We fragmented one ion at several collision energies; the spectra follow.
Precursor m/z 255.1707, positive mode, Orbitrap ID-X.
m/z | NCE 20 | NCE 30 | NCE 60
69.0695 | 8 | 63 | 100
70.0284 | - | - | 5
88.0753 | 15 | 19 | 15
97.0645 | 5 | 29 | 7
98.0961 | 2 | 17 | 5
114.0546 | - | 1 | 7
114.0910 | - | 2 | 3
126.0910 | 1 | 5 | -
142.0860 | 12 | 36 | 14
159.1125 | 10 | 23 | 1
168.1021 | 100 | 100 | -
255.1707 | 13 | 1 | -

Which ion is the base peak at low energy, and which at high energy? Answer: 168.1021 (C9H14NO2+) and 69.0695 (C5H9+), respectively.
ADDUCT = [M+H]+
FORMULA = C13H22N2O3
SMILES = O=C(NCCC(=O)N1CCOCC1)C1CCCC1
